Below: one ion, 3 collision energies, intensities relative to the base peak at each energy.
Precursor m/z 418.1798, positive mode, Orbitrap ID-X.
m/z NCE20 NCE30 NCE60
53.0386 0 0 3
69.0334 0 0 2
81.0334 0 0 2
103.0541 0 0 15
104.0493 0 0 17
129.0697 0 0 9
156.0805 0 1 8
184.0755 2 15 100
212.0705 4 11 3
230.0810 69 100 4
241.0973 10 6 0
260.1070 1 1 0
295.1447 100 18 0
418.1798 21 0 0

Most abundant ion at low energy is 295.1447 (C18H19N2O2+); at high energy it is 184.0755 (C12H10NO+).
Adduct: [M+H]+
Formula: C21H27N3O4S
Smiles: CCS(=O)(=O)N(C)C1CCN(C(=O)c2nc(-c3ccccc3)oc2C2CC2)CC1
